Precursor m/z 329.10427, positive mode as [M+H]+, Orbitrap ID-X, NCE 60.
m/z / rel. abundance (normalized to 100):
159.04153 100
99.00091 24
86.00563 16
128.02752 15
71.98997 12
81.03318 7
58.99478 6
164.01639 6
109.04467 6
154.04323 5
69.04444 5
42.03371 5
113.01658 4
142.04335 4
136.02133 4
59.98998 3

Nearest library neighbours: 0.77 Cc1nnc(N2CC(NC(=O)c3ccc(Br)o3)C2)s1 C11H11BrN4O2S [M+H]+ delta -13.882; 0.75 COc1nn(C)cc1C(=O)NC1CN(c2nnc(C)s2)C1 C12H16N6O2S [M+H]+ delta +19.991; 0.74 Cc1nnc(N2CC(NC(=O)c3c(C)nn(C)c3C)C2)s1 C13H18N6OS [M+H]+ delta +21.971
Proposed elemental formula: C14H15F3N4S
Structure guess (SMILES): Cc1nnc(N2CC(NCc3cccc(C(F)(F)F)c3)C2)s1
